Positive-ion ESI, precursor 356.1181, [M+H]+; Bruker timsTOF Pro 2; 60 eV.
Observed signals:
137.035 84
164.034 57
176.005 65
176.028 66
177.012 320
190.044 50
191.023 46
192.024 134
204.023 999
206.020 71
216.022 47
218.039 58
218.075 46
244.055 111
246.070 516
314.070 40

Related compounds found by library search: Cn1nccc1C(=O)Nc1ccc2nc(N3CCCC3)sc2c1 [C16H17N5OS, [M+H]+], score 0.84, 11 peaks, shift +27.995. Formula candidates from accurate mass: C12H20F3N5S2 (-1.1 ppm), C17H17N5O2S (+1.5 ppm), C14H15F6N3O (-3.1 ppm), C10H20ClFN7O2P (+5.5 ppm), C13H20ClF6NO (-8.3 ppm); 87 CHNOPSFCl formulas within 10 ppm. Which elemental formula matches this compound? C17H17N5O2S. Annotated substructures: amide, benzene ring, pyrrolidine, thiazole. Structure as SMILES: Cn1nc(C(=O)Nc2ccc3nc(N4CCCC4)sc3c2)ccc1=O.
